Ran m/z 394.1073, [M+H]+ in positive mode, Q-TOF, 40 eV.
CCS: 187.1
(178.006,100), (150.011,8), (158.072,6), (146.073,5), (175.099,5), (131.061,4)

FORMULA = C20H16ClN5O2
GROUPS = amide; benzene ring; aryl chloride
SMILES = Cc1onc(-c2ccccc2Cl)c1C(=O)NCc1nncn1-c1ccccc1
